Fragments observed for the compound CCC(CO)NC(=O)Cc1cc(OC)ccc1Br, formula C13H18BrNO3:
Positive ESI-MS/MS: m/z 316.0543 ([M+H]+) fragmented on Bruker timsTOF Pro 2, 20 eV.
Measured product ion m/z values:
198.976	100
90.092	66
316.055	55
298.044	9
299.028	6
72.082	5
243.996	2
244.981	2
